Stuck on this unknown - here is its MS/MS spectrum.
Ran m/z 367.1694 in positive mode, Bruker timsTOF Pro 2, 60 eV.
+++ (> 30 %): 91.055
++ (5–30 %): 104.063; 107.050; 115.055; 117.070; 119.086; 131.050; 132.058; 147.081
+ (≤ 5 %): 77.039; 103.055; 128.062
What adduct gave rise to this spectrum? [M+H]+. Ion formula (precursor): C18H27N2O4S+. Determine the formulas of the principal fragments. 147.081 C10H11O+; 132.058 C9H8O+; 131.050 C9H7O+; 119.086 C9H11+; 117.070 C9H9+; 115.055 C9H7+; 107.050 C7H7O+; 91.055 C7H7+. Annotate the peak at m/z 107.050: C7H7O+. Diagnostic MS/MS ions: 77.039 = phenyl. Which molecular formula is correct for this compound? C18H26N2O4S. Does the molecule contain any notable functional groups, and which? amide; methoxy; sulfonamide; benzene ring; piperidine. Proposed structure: CCS(=O)(=O)N1CCC(NC(=O)C2(c3ccccc3OC)CC2)CC1.
